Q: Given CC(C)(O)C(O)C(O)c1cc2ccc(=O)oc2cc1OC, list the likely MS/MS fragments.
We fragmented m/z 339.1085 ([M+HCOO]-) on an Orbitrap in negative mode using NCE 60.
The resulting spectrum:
44.998 <100>
161.024 <4>
175.040 <6>
